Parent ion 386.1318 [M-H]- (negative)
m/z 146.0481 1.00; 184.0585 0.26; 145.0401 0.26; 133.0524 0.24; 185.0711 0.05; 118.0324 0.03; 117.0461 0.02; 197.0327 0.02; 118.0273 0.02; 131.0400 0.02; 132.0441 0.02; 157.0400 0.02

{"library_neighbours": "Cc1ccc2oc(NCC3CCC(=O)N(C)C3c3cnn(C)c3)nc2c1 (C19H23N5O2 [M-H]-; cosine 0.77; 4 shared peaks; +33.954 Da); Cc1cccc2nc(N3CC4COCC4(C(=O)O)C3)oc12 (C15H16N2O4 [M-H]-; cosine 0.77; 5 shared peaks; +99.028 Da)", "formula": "C20H19F2N3O3", "precursor_ion": "C20H18F2N3O3-", "fragments": "185.0711 C11H9N2O-; 184.0585 C9H8F2NO-; 146.0481 C8H6N2O-; 145.0401 C8H5N2O-; 133.0524 C8H7NO-", "name": "5-({1-[4-(difluoromethoxy)phenyl]-2-oxopiperidin-3-yl}amino)-2,3-dihydro-1H-indol-2-one", "smiles": "O=C1Cc2cc(NC3CCCN(c4ccc(OC(F)F)cc4)C3=O)ccc2N1", "instrument": "Bruker timsTOF Pro 2", "collision_energy": "60 eV", "ccs": "206.7"}
